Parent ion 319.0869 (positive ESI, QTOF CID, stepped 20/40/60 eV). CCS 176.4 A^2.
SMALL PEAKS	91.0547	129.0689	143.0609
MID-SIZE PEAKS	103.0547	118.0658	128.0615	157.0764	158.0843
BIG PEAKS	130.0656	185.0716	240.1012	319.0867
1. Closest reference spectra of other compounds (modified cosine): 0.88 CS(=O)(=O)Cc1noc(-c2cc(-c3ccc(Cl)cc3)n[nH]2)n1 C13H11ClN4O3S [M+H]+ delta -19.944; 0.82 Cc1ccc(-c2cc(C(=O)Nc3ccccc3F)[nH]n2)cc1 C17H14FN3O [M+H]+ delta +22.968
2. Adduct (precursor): [M+H]+
3. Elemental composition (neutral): C14H14N4O3S
4. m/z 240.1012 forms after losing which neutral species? CH3O2S
5. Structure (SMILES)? Cc1ccc(-c2cc(-c3nc(CS(C)(=O)=O)no3)[nH]n2)cc1
6. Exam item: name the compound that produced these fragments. 3-(methanesulfonylmethyl)-5-[3-(4-methylphenyl)-1H-pyrazol-5-yl]-1,2,4-oxadiazole
